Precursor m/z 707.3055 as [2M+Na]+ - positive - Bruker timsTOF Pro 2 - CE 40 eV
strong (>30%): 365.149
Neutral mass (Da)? 342.1580. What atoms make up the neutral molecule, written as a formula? C19H22N2O4. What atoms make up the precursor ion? C38H44N4NaO8+. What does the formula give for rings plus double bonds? 10.
